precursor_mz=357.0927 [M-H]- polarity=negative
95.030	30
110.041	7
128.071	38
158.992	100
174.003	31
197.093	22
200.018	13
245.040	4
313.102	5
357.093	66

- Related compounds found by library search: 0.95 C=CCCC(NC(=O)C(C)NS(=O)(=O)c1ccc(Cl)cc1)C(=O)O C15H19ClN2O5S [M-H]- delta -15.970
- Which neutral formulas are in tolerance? C15H19FN2O5S (+0.3 ppm), C11H24ClN4O3PS (+1.3 ppm), C8H17ClF2N10S (-4.2 ppm), C19H11FN6O (+6.0 ppm), C10H17ClF2N6O4 (+8.9 ppm); 117 CHNOPSFCl formulas within 10 ppm
- Which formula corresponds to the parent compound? C15H19FN2O5S
- Translate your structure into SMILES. c1(S(=O)(=O)NC(C)C(=O)NC2(C(=O)O)CCCC2)ccc(F)cc1
- Instrument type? Bruker timsTOF Pro 2
- Collision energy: 20/40/60 eV combined
- Collision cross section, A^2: 188.3
